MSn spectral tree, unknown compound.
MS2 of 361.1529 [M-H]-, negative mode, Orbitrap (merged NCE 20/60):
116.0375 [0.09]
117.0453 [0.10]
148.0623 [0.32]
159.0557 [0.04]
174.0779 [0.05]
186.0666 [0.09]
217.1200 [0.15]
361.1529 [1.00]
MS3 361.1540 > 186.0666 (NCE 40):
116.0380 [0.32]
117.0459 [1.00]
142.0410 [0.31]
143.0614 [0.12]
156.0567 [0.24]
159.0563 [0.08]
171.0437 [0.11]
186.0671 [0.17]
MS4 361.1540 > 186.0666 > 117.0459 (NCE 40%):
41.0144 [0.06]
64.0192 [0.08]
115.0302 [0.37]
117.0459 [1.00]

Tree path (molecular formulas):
C18H17N8O- -(C8H9N5)-> C10H8N3O- -(C3H3NO)-> C7H5N2-
Which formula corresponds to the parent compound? C18H18N8O
Best-matching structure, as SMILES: Cn1ncc2c(N3CCN(C(=O)c4ccc5nc[nH]c5c4)CC3)ncnc21
